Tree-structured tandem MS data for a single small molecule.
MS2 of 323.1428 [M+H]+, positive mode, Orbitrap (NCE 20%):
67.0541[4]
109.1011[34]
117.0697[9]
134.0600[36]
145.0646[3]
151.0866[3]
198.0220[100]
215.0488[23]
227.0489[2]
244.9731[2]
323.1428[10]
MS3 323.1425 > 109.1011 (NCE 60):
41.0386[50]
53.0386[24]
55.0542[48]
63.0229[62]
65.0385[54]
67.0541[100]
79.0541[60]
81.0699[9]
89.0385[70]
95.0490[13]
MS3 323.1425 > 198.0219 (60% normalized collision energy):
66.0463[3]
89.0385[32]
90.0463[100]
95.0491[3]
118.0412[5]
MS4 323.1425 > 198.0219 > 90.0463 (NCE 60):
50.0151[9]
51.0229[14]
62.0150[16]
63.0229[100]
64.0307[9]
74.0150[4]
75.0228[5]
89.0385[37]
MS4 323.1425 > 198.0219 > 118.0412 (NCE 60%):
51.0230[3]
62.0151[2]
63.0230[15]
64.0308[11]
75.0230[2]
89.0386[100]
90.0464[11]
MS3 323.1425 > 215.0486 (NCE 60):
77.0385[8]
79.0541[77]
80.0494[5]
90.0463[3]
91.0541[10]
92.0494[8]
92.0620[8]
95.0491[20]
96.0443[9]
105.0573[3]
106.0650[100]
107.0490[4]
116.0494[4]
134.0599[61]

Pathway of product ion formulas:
C16H23N2O3S+ -(C8H10N2O3S)-> C8H13+
C16H23N2O3S+ -(C8H15N)-> C8H8NO3S+ -(CH2NO3S)-> C7H6+
C16H23N2O3S+ -(C8H15N)-> C8H8NO3S+ -(H2NO2S)-> C8H6O+
C16H23N2O3S+ -(C8H12)-> C8H11N2O3S+
1. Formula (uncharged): C16H22N2O3S
2. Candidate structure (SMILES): NS(=O)(=O)Cc1cccc(C(=O)NC2CC23CCCCC3)c1
